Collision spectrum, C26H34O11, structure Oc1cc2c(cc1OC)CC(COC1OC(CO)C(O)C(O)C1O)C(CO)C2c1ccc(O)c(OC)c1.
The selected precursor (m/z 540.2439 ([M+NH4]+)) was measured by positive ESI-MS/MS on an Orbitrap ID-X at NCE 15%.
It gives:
- tall [30-100%]: 219.1017
- medium [5-30%]: 237.1123
